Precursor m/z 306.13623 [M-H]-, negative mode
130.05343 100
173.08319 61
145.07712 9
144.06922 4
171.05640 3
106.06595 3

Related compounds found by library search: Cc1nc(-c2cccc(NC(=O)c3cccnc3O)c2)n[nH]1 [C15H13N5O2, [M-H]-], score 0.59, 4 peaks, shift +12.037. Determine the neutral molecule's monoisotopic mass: 307.1433. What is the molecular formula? C17H17N5O. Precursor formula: C17H16N5O-. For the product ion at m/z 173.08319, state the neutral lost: C8H7NO. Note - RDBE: 12. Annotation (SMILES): Cc1cn(-c2ccc(NC(=O)Nc3ccccc3C)cc2)nn1. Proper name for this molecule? DDX3-IN-1. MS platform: Orbitrap ID-X, MSn scans merged into one pseudo-MS2. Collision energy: merged NCE 15/20/40/60.
